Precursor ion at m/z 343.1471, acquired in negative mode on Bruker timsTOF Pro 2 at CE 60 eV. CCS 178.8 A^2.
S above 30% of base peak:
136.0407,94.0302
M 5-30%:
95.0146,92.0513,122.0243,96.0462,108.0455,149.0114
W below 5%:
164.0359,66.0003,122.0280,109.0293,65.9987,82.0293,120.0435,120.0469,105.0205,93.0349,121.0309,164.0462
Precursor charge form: [M-H]-
Predicted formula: C19H21FN2O3
Output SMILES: Cc1cc(O)cc(=O)n1CC(=O)N1CCC(Cc2ccc(F)cc2)C1
Compound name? 1-(2-{3-[(4-fluorophenyl)methyl]pyrrolidin-1-yl}-2-oxoethyl)-4-hydroxy-6-methyl-1,2-dihydropyridin-2-one
